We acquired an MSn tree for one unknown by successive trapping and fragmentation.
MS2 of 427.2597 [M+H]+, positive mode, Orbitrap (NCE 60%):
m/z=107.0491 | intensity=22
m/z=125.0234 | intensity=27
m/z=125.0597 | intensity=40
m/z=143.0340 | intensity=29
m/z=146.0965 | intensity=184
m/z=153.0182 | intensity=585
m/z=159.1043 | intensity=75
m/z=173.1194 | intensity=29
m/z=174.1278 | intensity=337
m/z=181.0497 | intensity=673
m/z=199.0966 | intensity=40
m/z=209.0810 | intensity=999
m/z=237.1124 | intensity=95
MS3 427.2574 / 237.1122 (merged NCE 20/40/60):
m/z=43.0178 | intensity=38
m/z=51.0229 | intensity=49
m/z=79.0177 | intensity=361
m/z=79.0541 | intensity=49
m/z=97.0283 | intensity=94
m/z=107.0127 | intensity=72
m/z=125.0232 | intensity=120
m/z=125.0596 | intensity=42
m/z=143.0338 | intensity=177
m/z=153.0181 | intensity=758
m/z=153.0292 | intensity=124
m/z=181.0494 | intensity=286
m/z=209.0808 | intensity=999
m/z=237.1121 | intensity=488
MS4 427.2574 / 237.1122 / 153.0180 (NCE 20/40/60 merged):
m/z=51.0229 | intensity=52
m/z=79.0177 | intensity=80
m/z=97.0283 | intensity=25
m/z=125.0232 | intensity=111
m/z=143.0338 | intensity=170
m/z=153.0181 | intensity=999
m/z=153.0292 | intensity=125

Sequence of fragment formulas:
C25H35N2O4+, minus C12H18N2 gives C13H17O4+
{"formula": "C25H34N2O4", "smiles": "CCOc1cc(C(=O)NCCc2ccc3c(c2)CCCN3C)cc(OCC)c1OCC"}
